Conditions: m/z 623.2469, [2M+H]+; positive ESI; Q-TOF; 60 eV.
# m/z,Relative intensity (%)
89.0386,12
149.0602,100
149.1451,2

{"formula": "C15H21NO4S", "smiles": "COCc1ccc(C(=O)N2CCS(=O)(=O)CCC2C)cc1"}
